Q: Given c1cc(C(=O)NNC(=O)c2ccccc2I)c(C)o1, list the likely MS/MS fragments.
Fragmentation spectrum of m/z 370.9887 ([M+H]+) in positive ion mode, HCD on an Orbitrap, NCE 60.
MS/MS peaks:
43.017 : 0.02
76.030 : 0.07 C6H4+
94.040 : 0.34
104.025 : 0.03 C7H4O+
109.027 : 1.00 C6H5O2+
220.944 : 0.03
230.929 : 0.19 C7H4IO+
